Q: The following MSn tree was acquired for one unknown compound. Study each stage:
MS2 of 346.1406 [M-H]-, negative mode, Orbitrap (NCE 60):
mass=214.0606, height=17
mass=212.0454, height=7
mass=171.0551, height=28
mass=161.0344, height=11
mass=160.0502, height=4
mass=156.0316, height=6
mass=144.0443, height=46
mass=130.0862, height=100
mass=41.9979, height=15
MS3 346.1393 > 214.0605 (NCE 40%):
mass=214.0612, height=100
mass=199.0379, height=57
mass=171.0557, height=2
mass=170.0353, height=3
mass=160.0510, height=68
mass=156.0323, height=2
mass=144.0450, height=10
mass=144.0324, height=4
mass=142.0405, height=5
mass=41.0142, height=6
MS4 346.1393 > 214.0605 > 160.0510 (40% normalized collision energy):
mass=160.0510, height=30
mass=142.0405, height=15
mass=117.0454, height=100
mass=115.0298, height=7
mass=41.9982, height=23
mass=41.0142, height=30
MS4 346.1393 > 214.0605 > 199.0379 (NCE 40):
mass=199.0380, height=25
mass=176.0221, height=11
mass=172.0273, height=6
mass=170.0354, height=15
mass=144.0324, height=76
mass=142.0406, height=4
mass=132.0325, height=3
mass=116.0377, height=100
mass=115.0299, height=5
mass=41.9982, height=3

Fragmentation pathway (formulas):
C17H20N3O5- -(C6H12O3)-> C11H8N3O2- -(C3H2O)-> C8H6N3O-
C17H20N3O5- -(C6H12O3)-> C11H8N3O2- -(CH3)-> C10H5N3O2-
Question: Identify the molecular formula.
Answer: C17H21N3O5
Question: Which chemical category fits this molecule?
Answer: Organic acids and derivatives / Carboxylic acids and derivatives
Question: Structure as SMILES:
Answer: CCC(C)C(NC(=O)C(C)n1c(=O)[nH]c2ccccc2c1=O)C(=O)O
Question: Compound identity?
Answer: EiM07-17663
